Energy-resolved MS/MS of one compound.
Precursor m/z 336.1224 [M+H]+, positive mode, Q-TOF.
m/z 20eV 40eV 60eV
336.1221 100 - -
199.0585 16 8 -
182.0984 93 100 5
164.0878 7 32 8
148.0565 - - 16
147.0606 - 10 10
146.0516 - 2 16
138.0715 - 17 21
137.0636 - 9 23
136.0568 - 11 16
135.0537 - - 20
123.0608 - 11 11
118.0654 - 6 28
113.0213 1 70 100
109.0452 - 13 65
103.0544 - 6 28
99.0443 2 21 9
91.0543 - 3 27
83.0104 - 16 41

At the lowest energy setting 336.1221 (C15H18F4NO3+) is the base peak; at the highest, 113.0213 (C3H4F3O+) is.
1. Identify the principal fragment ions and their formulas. 199.0585 C7H10F3O3+; 182.0984 C7H14F2NO2+; 164.0878 C7H12F2NO+; 148.0565 C6H8F2NO+; 147.0606 C10H8F+; 146.0516 C10H7F+; 138.0715 C8H9FN+; 137.0636 C8H8FN+
2. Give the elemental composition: C15H17F4NO3
3. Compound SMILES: O=C(CCOCC(F)(F)F)N1CCOC(c2ccccc2F)C1
